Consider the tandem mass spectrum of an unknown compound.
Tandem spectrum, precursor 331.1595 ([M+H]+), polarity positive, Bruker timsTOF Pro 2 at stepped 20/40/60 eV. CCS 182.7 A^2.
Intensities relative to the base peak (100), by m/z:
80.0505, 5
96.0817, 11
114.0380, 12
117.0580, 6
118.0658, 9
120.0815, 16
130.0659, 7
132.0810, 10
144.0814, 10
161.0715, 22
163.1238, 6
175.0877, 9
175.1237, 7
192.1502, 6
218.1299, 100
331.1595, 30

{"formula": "C17H22N4OS", "rdbe": "9", "groups": "tertiary amine, urea, pyridine, pyrrolidine, thiophene", "smiles": "Cc1cscc1NC(=O)NCC1CCN(C)C1c1cccnc1"}
